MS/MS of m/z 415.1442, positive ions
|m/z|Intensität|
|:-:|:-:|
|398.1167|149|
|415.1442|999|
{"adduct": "[M+H]+", "formula": "C17H20F6N2O3", "precursor_ion": "C17H21F6N2O3+", "fragments": "398.1167 C17H18F6NO3+", "class": "Benzenoids > Benzene and substituted derivatives > Benzoic acids and derivatives", "smiles": "C(NC(=O)c1cc(OCC(F)(F)F)ccc1OCC(F)(F)F)C1CCCCN1", "name": "flecainide", "instrument": "Orbitrap ID-X", "collision_energy": "NCE 20"}
